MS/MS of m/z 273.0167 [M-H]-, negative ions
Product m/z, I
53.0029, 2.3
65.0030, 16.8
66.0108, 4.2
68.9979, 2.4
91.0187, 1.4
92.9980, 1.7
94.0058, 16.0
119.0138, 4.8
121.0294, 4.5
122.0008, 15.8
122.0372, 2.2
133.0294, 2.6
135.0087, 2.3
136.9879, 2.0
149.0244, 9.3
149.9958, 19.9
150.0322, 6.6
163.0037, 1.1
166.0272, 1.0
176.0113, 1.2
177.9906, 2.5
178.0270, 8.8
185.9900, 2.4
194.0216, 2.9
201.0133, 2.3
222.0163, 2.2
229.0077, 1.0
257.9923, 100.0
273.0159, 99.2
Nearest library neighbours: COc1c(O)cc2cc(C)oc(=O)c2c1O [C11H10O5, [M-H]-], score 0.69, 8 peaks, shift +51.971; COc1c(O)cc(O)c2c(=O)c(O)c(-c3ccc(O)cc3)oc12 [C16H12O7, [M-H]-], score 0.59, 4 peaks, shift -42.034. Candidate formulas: C11H11ClO6 (-1.6 ppm), C7H7ClF4N4O (-1.7 ppm), C10H11FN2O2S2 (-2.3 ppm), C8H3ClN10 (+3.3 ppm); 28 CHNOPSFCl formulas within 5 ppm. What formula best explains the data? C11H11ClO6. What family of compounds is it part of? Benzene and substituted derivatives / Benzoic acids and derivatives. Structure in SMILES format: COc1c(O)c(Cl)c2c(c1O)C(=O)OC(C)C2O. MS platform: Orbitrap ID-X. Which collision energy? merged NCE 20/30/60.
